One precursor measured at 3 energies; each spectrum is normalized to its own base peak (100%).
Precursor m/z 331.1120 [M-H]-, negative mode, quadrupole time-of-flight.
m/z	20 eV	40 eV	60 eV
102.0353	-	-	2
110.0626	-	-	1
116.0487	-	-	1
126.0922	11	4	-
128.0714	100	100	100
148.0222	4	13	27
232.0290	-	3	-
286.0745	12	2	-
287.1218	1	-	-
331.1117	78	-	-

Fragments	148.0222 C8H6NS-; 128.0714 C6H10NO2-; 126.0922 C7H12NO-
Formula	C17H20N2O3S
Smiles	C1CCN(C(=O)CCCc2nc3ccccc3s2)C(C(=O)O)C1
Name	(2R)-1-[4-(1,3-benzothiazol-2-yl)butanoyl]piperidine-2-carboxylic acid
